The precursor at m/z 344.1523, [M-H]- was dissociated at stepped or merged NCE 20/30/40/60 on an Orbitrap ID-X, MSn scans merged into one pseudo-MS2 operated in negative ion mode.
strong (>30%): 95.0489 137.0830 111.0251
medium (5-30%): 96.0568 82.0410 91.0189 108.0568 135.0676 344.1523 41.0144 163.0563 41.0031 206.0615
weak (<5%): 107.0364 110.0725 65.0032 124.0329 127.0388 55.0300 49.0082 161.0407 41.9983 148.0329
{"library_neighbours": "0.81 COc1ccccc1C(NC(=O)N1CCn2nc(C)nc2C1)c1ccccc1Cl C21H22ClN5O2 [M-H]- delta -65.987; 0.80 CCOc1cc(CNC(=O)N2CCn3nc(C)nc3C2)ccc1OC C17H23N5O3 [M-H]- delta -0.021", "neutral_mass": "345.1601", "formula": "C17H20FN5O2", "smiles": "N1(C(=O)NC2CCCOc3cc(F)ccc32)CCn2nc(C)nc2C1"}
